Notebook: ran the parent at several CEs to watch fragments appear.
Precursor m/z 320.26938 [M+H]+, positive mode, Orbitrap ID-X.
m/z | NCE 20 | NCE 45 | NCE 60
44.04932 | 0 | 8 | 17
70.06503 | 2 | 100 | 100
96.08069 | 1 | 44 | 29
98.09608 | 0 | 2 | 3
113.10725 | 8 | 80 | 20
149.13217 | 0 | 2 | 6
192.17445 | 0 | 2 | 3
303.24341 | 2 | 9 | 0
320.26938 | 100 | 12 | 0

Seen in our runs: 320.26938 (C19H34N3O+) tops the low-energy scan, 70.06503 (C4H8N+) tops the high-energy scan.
- MS2 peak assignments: 113.10725 C6H13N2+, 96.08069 C6H10N+, 70.06503 C4H8N+, 44.04932 C2H6N+
- Based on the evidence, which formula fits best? C19H33N3O
- Proposed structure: CN(CC12CC3CC(CC(C3)C1)C2)C(=O)CN1CCC(N)CC1
